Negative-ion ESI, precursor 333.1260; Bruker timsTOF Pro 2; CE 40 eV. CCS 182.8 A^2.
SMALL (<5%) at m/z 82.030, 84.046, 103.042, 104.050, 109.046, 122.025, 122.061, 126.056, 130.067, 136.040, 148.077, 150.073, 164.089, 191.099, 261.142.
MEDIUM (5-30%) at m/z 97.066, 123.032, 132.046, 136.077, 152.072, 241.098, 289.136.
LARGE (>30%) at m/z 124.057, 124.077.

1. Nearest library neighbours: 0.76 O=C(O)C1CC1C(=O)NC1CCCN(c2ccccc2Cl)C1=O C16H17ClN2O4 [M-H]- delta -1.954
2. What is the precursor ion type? [M-H]-
3. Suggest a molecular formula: C17H19FN2O4
4. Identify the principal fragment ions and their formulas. 241.098 C14H13N2O2-; 132.046 C8H6NO-; 124.077 C7H10NO-; 124.057 C7H7FN-; 123.032 C6H5NO2-
5. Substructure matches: carboxylic acid; amide; lactam; benzene ring; aryl fluoride
6. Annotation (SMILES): Cc1ccc(F)c(N2CCCC(NC(=O)C3(C(=O)O)CC3)C2=O)c1
7. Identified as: 1-{[1-(2-fluoro-5-methylphenyl)-2-oxopiperidin-3-yl]carbamoyl}cyclopropane-1-carboxylic acid
